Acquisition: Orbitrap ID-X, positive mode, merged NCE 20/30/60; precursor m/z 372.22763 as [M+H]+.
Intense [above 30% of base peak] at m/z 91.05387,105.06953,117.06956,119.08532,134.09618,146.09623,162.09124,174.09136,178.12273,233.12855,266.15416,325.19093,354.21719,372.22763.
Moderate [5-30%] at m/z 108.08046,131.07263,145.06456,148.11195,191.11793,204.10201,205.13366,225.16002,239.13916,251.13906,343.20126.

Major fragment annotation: 354.21719 C21H28N3O2+, 325.19093 C20H25N2O2+, 233.12855 C13H17N2O2+, 174.09136 C11H12NO+, 162.09124 C10H12NO+, 134.09618 C9H12N+, 105.06953 C8H9+, 91.05387 C7H7+
Name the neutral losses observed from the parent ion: H2O (water) to 354.21719
List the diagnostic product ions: 91.05387 = benzyl/tropylium
From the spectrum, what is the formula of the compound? C21H29N3O3
Which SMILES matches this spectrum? CC(=O)NCC12CC(C(=O)NCCc3ccccc3)(C1)C1(CCNCC1)O2
